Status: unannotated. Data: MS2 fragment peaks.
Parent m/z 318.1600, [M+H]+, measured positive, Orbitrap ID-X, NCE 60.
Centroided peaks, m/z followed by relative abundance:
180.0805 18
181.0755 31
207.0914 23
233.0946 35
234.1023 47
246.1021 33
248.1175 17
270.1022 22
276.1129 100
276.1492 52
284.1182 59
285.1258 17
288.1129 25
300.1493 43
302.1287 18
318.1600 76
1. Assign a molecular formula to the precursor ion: C20H20N3O+
2. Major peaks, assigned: 300.1493 C20H18N3+, 288.1129 C18H14N3O+, 284.1182 C19H14N3+, 276.1492 C18H18N3+, 276.1129 C17H14N3O+, 246.1021 C16H12N3+, 234.1023 C15H12N3+, 181.0755 C12H9N2+
3. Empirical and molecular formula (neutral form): C20H19N3O
4. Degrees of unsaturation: 13
5. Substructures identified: ketone, benzene ring, pyridine, pyrazole
6. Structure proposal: CC1(C)CC(=O)c2c(nn(-c3ccccc3)c2-c2cccnc2)C1
